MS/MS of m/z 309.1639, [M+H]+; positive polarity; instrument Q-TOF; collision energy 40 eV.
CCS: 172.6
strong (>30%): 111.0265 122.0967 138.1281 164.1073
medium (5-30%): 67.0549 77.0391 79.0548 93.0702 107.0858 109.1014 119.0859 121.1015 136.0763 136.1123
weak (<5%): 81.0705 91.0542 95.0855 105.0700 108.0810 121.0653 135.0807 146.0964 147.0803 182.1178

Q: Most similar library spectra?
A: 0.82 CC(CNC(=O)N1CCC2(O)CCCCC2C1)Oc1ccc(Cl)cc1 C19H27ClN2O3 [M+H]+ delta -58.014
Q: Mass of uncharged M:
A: 308.1558
Q: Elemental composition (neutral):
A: C16H24N2O2S
Q: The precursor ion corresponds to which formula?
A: C16H25N2O2S+
Q: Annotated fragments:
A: 164.1073 C10H14NO+, 138.1281 C9H16N+, 122.0967 C8H12N+, 111.0265 C6H7S+, 109.1014 C8H13+
Q: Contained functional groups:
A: alcohol; urea; piperidine; thiophene
Q: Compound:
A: 4a-hydroxy-N-[(4-methylthiophen-3-yl)methyl]-decahydroisoquinoline-2-carboxamide
Q: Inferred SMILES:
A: C1CCC2CN(C(=O)NCc3cscc3C)CCC2(O)C1
